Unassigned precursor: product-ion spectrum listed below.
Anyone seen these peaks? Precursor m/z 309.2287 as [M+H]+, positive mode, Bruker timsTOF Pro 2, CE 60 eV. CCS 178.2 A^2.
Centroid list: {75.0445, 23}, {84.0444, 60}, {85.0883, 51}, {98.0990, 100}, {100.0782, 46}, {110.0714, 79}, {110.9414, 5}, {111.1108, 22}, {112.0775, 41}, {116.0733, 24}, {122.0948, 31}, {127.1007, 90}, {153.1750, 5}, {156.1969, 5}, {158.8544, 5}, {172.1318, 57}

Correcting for [M+H]+, the parent compound comes out at 309.2287 - 1.0073 = 308.2214 Da.
Mass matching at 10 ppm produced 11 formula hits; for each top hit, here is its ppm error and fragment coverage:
C16H28N4O2 +0.6 ppm, 65%
C9H28N10S -1.6 ppm, 52%
C9H25FN10O +5.6 ppm, 65%
C14H27F3N4 +8.6 ppm, 57%
C12H24N10 +9.4 ppm, 52%
Tied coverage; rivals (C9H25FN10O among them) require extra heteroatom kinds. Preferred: C16H28N4O2, +0.6 ppm, RDBE 5.
Sub-formulas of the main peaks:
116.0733 C5H10NO2+, loss of C11H19N3
112.0775 C6H10NO+, loss of C10H19N3O
100.0782 C5H10NO+, loss of C11H19N3O; methylene-morpholinium
98.0990 C6H12N+, loss of C10H17N3O2
84.0444 C4H6NO+, loss of C12H23N3O
Correct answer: COCC1CN(Cc2nnc(C3CCC3)n2C)CC(C)(C)O1 with formula C16H28N4O2
